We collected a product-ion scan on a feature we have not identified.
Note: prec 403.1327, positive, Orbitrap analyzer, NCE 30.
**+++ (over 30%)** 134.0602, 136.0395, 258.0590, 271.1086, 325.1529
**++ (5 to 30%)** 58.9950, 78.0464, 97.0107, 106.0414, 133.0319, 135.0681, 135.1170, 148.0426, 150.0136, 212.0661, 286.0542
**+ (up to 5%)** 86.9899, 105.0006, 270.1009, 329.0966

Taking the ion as [M+H]+, the neutral mass is 403.1327 - 1.0073 = 402.1254 Da.
formula_candidates=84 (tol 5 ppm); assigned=C20H22N2O5S; error=+1.2 ppm; rdbe=11
MS2 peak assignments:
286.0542 C15H12NO3S+, loss of C5H11NO2
271.1086 C15H15N2O3+, loss of C5H8O2S
258.0590 C14H12NO2S+, loss of C6H11NO3
150.0136 C8H6OS+, loss of C12H17N2O4
136.0395 C7H6NO2+, loss of C13H17NO3S
135.0681 C8H9NO+, loss of C12H14NO4S
134.0602 C8H8NO+, loss of C12H15NO4S
106.0414 C7H6O+, loss of C13H17N2O4S
97.0107 C5H5S+, loss of C15H18N2O5
Putative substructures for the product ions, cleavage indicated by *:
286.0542 *SC(*)Cc1ccc(OCc2ccc([N+](=O)[O-])cc2)cc1
271.1086 *NC(*)Cc1ccc(OCc2ccc([N+](=O)[O-])cc2)cc1
136.0395 *Cc1ccc([N+](=O)[O-])cc1
Formula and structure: C20H22N2O5S; O=C(OCC)C1CSC(Cc2ccc(OCc3ccc([N+](=O)[O-])cc3)cc2)N1
